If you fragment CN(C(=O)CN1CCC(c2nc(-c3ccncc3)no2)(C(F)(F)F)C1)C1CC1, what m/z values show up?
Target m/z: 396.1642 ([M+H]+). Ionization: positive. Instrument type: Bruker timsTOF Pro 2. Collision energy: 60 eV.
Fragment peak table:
[78.0338,28%] C5H4N+
[80.0495,3%] C5H6N+
[103.0358,3%] C5H5F2+
[130.0464,3%] C6H6F2N+
[132.0562,100%] C7H6N3+
[150.0531,32%] C6H7F3N+
CCS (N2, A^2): 192.3
